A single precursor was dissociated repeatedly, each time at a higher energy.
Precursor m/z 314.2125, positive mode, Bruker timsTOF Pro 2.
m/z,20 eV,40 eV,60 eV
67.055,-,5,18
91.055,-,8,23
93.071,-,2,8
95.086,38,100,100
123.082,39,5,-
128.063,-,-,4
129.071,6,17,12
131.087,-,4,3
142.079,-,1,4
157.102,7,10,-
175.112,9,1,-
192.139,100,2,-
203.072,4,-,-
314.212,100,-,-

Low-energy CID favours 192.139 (C12H18NO+), whereas high-energy CID favours 95.086 (C7H11+).
- Ion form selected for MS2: [M+H]+
- Suggest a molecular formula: C20H27NO2
- Proposed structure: C1COCCC1(CNC(=O)C1CC2CCC1C2)c1ccccc1
